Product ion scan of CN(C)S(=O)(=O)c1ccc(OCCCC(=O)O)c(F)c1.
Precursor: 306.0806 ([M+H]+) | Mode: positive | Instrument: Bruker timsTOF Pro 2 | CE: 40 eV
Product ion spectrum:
111.0245 (I=999) 83.0299 (I=511) 127.0194 (I=393) 139.0307 (I=342) 87.0448 (I=292) 174.9864 (I=196) 107.0132 (I=44) 129.0353 (I=29)
CCS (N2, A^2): 165.3
